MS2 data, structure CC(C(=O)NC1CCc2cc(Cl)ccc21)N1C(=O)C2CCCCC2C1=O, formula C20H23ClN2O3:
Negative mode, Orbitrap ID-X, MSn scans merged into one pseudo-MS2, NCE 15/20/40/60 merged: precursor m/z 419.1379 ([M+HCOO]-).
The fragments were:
HIGH: 44.9977,152.0715 [C8H10NO2-],373.1323 [C20H22ClN2O3-]
MID: 149.0162 [C9H6Cl-]
LOW: 41.9983 [CNO-],164.0271 [C9H7ClN-],205.0979 [C11H13N2O2-]
